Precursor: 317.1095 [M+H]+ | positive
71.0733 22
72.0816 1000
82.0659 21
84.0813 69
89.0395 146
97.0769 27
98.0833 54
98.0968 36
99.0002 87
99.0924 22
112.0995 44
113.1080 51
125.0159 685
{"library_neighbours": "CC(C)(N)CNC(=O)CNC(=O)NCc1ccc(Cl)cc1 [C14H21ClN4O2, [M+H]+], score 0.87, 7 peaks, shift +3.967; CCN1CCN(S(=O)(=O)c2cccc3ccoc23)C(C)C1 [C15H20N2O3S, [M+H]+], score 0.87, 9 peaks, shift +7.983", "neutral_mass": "316.1012", "formula": "C14H21ClN2O2S", "fragments": "125.0159 C7H6Cl+, 89.0395 C7H5+, 72.0816 C4H10N+", "smiles": "Cc1ccc(S(=O)(=O)N2CCN(C)C(C)C2C)cc1Cl", "instrument": "Bruker timsTOF Pro 2", "collision_energy": "60 eV", "ccs": "173.2"}
